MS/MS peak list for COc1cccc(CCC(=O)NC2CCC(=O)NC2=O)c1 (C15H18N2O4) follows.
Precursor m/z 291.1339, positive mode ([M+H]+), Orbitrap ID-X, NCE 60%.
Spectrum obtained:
MAJOR, > 30 %: 84.0441 [C4H6NO+] 105.0696 [C8H9+] 121.0646 [C8H9O+] 135.0803 [C9H11O+]
MODERATE, 5–30 %: 79.0539 [C6H7+] 91.0539 [C7H7+] 95.0489 [C6H7O+] 103.0540 [C8H7+] 120.0568 [C8H8O+] 148.0518 [C9H8O2+] 163.0754 [C10H11O2+]
